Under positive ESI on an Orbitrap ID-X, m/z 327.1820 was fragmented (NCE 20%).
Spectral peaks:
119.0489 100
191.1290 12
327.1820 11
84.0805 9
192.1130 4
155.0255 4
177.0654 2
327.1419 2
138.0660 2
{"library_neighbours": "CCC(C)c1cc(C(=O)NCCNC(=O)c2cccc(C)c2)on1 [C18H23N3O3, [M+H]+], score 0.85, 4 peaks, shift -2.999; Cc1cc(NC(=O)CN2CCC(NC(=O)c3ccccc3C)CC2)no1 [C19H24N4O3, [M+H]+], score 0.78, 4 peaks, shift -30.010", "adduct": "[M+H]+", "candidate_formulas": "C11H22N10S (-0.7 ppm), C18H22N4O2 (+1.4 ppm), C12H28Cl2N6 (-1.6 ppm), C10H26N6O4S (+3.4 ppm), C16H27N2O3P (-3.7 ppm); 16 CHNOPSFCl formulas within 5 ppm", "formula": "C18H22N4O2", "smiles": "Cc1cc(C(=O)N2CCC(NC(=O)c3ccccc3C)CC2)n[nH]1"}
